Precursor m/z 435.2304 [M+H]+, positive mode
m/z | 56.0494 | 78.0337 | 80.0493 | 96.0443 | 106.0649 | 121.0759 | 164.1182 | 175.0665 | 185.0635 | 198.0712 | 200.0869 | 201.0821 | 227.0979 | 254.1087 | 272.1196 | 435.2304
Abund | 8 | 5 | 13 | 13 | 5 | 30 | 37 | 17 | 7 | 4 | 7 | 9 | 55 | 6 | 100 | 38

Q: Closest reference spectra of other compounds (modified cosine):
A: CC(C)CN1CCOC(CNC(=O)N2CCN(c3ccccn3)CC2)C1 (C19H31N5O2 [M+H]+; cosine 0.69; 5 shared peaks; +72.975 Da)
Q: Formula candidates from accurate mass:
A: C24H27FN6O (+0.2 ppm), C15H33ClF2N6O4 (+2.6 ppm), C20H35FN2O5S (-4.5 ppm); 63 CHNOPSFCl formulas within 5 ppm
Q: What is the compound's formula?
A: C24H27FN6O
Q: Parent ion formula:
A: C24H28FN6O+
Q: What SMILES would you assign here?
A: O=C(c1cnn(-c2cccc(F)c2)c1C1CCNCC1)N1CCN(c2ccccn2)CC1
Q: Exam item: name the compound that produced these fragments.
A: 1-[1-(3-FLUOROPHENYL)-5-(PIPERIDIN-4-YL)-1H-PYRAZOLE-4-CARBONYL]-4-(PYRIDIN-2-YL)PIPERAZINE
Q: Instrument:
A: Orbitrap ID-X, MSn scans merged into one pseudo-MS2
Q: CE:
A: NCE 20/30/40/60 merged
